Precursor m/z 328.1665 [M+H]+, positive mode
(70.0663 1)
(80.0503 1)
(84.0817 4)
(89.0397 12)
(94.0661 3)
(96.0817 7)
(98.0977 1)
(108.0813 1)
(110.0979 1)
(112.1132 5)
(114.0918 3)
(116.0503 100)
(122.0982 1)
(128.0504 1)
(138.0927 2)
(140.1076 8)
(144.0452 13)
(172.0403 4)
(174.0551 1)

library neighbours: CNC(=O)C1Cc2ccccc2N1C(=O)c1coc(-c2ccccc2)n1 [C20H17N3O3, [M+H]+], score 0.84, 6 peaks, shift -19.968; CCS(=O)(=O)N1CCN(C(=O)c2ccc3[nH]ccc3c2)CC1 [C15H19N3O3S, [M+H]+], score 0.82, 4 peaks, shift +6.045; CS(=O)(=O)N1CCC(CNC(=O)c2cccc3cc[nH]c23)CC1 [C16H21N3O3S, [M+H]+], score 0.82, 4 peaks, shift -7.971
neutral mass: 327.1583
formula: C18H21N3O3
smiles: O=C(NCC1CN2CCCC2CO1)c1cc(O)nc2ccccc12
instrument: Bruker timsTOF Pro 2
collision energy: 60 eV
ccs: 182.2
